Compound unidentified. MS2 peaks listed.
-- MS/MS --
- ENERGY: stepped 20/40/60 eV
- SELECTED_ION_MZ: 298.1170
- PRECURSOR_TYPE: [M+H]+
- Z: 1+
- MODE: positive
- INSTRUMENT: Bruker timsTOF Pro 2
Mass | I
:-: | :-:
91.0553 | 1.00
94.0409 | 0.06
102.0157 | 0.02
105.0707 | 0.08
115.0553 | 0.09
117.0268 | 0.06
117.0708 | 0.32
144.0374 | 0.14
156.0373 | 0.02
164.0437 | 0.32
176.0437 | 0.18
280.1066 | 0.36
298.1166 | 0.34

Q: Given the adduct [M+H]+, what is the neutral mass? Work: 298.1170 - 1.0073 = 297.1097 Da.
Accurate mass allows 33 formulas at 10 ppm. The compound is C14H14F3N3O (+2.8 ppm, 8 rings plus double bonds).
Product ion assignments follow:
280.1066 C14H13F3N3+, loss of water (H2O)
176.0437 C6H5F3N3+, loss of C8H10O
164.0437 C5H5F3N3+, loss of C9H10O
Note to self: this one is OCC(Cc1ccccc1)Nc1nccc(C(F)(F)F)n1, C14H14F3N3O.
